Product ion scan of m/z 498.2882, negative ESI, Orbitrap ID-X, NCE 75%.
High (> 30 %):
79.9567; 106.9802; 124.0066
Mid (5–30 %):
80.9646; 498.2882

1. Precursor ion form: [M-H]-
2. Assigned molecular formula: C26H45NO6S
3. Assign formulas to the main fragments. 124.0066 C2H6NO3S-; 106.9802 C2H3O3S-; 79.9567 O3S-
4. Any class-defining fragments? 124.0066 = taurine, 79.9567 = SO3 radical anion
5. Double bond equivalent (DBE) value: 5
6. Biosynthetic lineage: Terpenoids > Steroids > Cholane steroids
7. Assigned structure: CC(CCC(=O)NCCS(=O)(=O)O)C1CCC2C3CCC4CC(O)CCC4(C)C3CC(O)C12C
8. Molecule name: Taurodeoxycholic acid
9. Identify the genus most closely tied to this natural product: Homo
